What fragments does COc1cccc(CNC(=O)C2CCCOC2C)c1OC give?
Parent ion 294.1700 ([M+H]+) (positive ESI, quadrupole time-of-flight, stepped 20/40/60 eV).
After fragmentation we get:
136.052 100 C8H8O2+
151.076 86 C9H11O2+
135.045 35 C8H7O2+
91.055 23 C7H7+
294.171 14 C16H24NO4+
127.076 4 C7H11O2+
99.081 4 C6H11O+
123.081 3 C8H11O+
121.065 3 C8H9O+
168.103 3 C9H14NO2+
77.039 2 C6H5+
CCS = 249.8
